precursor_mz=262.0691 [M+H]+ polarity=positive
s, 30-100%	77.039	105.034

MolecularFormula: C11H10F3NO3
MS2 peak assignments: 105.034 C7H5O+, 77.039 C6H5+
Diagnostic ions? 105.034 = benzoyl; 77.039 = phenyl
Which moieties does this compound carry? carboxylic acid, amide, benzene ring, trifluoromethyl
Report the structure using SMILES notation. O=C(O)CC(NC(=O)c1ccccc1)C(F)(F)F
Instrument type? Bruker timsTOF Pro 2
Which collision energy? 40 eV
Collision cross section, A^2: 147.3
